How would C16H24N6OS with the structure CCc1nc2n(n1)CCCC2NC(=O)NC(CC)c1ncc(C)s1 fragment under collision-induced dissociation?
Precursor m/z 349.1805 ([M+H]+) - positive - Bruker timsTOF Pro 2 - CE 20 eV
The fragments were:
140.054	27	C7H10NS+
150.103	12	C8H12N3+
157.080	24	C7H13N2S+
167.130	24	C8H15N4+
193.109	100	C9H13N4O+
349.181	16	C16H25N6OS+
